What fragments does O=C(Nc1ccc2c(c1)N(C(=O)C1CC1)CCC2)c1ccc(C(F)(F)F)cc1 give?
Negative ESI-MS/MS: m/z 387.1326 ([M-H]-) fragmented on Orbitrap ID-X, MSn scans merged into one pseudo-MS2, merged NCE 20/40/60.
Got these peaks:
145.0269 (100) C7H4F3-
387.1325 (36) C21H18F3N2O2-
173.0718 (23) C10H9N2O-
68.9957 (16) CF3-
41.9984 (14) CNO-
171.0563 (13) C10H7N2O-
143.0614 (5) C9H7N2-
189.0165 (3)
169.0406 (3)
